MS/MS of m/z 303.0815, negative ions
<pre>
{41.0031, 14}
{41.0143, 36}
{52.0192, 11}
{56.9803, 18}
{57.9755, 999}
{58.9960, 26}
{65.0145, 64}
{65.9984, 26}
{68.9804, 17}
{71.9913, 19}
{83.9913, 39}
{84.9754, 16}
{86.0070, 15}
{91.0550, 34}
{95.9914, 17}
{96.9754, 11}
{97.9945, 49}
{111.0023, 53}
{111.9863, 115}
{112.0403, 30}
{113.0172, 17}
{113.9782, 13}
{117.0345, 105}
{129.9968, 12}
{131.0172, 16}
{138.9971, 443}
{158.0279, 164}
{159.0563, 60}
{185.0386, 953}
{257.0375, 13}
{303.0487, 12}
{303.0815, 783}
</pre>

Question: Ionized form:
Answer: [M-H]-
Question: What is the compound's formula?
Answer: C15H16N2O3S
Question: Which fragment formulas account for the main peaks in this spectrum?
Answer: 185.0386 C7H9N2O2S-, 158.0279 C6H8NO2S-, 138.9971 C5H3N2OS-, 117.0345 C8H5O-, 111.9863 C4H2NOS-
Question: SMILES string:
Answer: c1ccccc1CC(=O)Nc1nc(CC(=O)OCC)cs1
Question: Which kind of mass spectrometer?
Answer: Orbitrap ID-X, MSn scans merged into one pseudo-MS2
Question: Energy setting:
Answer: NCE 20/30/40/60 merged
